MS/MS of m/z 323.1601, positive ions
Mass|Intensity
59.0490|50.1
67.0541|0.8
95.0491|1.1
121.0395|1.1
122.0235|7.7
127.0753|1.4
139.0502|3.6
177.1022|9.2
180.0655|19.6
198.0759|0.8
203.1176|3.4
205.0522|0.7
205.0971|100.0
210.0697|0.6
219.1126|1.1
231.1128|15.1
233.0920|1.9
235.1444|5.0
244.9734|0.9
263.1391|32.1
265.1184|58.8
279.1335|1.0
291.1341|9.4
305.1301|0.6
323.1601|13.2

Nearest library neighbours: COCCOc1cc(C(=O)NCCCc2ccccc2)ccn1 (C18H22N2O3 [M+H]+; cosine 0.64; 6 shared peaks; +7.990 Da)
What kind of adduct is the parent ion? [M+H]+
Formulas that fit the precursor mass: C16H22N2O5 (-0.1 ppm), C14H24F2N2O2S (+0.5 ppm), C9H22N8O3S (-2.3 ppm), C11H23ClN6O3 (+2.5 ppm), C10H23N6O4P (+3.1 ppm); 17 CHNOPSFCl formulas within 5 ppm
Determine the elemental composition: C16H22N2O5
Precursor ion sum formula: C16H23N2O5+
Assign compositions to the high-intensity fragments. 265.1184 C13H17N2O4+, 263.1391 C14H19N2O3+, 205.0971 C11H13N2O2+, 180.0655 C9H10NO3+, 59.0490 C3H7O+
Anyone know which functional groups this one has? ester; amide; methoxy; pyridine
Inferred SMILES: c1(OCCOC)cc(C(=O)NC2(C(=O)OC)CCCC2)ccn1
Which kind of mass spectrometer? Orbitrap ID-X
CE: NCE 30%
